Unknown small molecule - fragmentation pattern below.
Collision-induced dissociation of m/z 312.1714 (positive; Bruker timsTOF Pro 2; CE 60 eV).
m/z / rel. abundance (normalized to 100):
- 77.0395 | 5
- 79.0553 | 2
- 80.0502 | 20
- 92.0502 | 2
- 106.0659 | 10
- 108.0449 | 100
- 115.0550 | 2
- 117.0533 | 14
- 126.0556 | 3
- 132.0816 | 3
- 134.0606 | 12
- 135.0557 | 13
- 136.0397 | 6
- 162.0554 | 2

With [M+H]+ as the ion type, we get M = 312.1714 - 1.0073 = 311.1641.
Of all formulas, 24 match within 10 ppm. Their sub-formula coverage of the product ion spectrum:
C15H22FN3O3 -1.3 ppm, 100%
C18H21N3O2 +2.4 ppm, 100%
C11H18FN9O +7.4 ppm, 99%
C15H25N3O2S -8.4 ppm, 100%
Result: C18H21N3O2 (+2.4 ppm, RDBE 10). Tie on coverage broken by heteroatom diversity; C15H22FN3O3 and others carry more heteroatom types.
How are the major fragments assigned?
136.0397 C7H6NO2+, loss of C11H16N2
135.0557 C7H7N2O+, loss of C11H15NO
108.0449 C6H6NO+, loss of C12H16N2O
106.0659 C7H8N+, loss of C11H14N2O2
80.0502 C5H6N+, loss of C13H16N2O2
77.0395 C6H5+, loss of C12H17N3O2; phenyl
Interpreted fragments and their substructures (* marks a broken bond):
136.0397 *C(=O)c1cc(C)cc(O)n1
108.0449 *c1cc(C)cc(O)n1
77.0395 *c1ccccc1
Final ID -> Cc1cc(O)nc(C(=O)N2CCCN(c3ccccc3)CC2)c1 | C18H21N3O2
